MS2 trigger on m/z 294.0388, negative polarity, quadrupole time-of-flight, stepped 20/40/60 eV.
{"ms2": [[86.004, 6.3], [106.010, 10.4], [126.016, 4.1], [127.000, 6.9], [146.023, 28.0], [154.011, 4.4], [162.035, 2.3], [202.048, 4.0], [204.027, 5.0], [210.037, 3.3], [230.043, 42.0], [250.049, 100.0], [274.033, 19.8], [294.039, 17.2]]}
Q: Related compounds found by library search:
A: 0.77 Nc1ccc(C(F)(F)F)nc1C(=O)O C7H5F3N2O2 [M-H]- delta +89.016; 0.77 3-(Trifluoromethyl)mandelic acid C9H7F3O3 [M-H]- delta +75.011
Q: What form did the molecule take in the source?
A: [M-H]-
Q: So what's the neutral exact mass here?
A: 295.0456
Q: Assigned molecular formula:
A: C14H8F3NO3
Q: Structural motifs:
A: carboxylic acid; amide; benzene ring; aryl fluoride
Q: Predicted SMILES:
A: c1(F)cc(F)c(F)cc1NC(=O)c1cccc(C(=O)O)c1
Q: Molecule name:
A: 3-[(2,4,5-trifluorophenyl)carbamoyl]benzoic acid
